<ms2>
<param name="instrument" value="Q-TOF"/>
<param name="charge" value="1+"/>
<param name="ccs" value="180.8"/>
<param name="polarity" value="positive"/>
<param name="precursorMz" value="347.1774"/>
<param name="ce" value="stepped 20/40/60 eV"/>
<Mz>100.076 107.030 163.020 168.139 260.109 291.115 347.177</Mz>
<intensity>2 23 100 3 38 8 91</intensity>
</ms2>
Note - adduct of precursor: [M+H]+
Computed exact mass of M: 346.1693
Deduce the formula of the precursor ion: C19H24FN2O3+
Which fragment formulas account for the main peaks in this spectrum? 291.115 C15H16FN2O3+; 260.109 C15H15FNO2+; 168.139 C10H18NO+; 163.020 C9H4FO2+; 107.030 C7H4F+
Deduce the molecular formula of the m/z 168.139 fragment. C10H18NO+
Mass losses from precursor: C4H9NO (morpholine) to 260.109
Diagnostic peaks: 100.076 = methylene-morpholinium
Anyone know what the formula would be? C19H23FN2O3
How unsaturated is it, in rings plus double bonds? 9
Which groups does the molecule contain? amide; tertiary amine; benzene ring; morpholine; pyrrolidine; furan; aryl fluoride
Name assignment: 4-[4-ethyl-1-(5-fluoro-1-benzofuran-2-carbonyl)pyrrolidin-3-yl]morpholine
Canonical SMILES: CCC1CN(C(=O)c2cc3cc(F)ccc3o2)CC1N1CCOCC1
